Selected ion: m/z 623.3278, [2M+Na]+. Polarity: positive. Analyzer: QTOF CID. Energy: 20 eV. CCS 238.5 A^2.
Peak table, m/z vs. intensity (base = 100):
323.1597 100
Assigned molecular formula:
C15H20N6O
